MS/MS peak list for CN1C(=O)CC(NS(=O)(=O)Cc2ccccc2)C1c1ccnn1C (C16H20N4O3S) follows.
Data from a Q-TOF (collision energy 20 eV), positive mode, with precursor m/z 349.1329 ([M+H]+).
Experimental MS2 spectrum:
+++ [30-100%]: m/z 91.055 [C7H7+] / 285.172 / 349.134 [C16H21N4O3S+]
++ [5-30%]: m/z 111.056 [C5H7N2O+] / 194.117 / 228.150 / 254.129 / 267.080 [C12H15N2O3S+]
+ [0-5%]: m/z 159.023 / 185.108 / 203.118
Ion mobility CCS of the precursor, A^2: 179.0
